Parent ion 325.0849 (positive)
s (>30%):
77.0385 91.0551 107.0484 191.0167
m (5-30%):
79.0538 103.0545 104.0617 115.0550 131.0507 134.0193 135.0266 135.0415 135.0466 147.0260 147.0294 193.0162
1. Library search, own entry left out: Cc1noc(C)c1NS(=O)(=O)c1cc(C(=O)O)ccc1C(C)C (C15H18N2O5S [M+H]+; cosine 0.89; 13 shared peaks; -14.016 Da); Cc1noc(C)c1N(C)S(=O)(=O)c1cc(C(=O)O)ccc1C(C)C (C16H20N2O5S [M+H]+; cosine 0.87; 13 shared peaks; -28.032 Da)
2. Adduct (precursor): [M+H]+
3. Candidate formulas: C14H16N2O5S (-1.1 ppm), C7H19ClF2N6S2 (+2.2 ppm), C19H13FO4 (-6.7 ppm), C17H18ClFOS (+7.8 ppm), C13H8F4N6 (+9.2 ppm); 86 CHNOPSFCl formulas within 10 ppm
4. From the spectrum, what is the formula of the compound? C14H16N2O5S
5. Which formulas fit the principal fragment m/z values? 191.0167 C10H7O2S+; 131.0507 C9H7O+; 115.0550 C9H7+; 104.0617 C8H8+; 103.0545 C8H7+; 91.0551 C7H7+; 79.0538 C6H7+; 77.0385 C6H5+
6. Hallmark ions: 91.0551 = benzyl/tropylium, 77.0385 = phenyl
7. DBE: 8
8. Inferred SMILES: c1(C(C)C)ccc(C(=O)O)cc1S(=O)(=O)Nc1cnoc1C
9. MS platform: Bruker timsTOF Pro 2
10. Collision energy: 60 eV
11. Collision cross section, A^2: 174.7
